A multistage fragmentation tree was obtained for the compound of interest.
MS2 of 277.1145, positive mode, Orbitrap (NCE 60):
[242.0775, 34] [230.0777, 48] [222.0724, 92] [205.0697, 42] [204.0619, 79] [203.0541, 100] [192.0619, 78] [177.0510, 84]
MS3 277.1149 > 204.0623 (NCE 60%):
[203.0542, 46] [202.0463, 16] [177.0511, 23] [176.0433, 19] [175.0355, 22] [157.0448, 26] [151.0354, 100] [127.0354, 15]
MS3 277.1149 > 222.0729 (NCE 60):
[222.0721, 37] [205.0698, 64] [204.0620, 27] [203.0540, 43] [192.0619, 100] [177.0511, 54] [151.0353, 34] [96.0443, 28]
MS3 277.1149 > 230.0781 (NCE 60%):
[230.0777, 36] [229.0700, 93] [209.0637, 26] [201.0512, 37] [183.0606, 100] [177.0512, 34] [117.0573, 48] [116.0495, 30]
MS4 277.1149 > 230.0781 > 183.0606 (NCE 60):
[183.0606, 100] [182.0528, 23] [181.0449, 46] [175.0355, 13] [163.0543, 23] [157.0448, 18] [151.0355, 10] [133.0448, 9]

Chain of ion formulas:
C15H15F2N2O+ -(C3H7NO)-> C12H8F2N+
C15H15F2N2O+ -(C3H5N)-> C12H10F2NO+
C15H15F2N2O+ -(CH5NO)-> C14H10F2N+ -(CH2FN)-> C13H8F+
Q: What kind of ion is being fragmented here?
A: [M+H]+
Q: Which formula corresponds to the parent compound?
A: C15H14F2N2O
Q: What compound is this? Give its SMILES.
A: c1(F)cc(F)cc(-c2cncc(C3OCCC3N)c2)c1
Q: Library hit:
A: rac-(2R,3S)-2-[5-(3,5-difluorophenyl)pyridin-3-yl]oxolan-3-amine
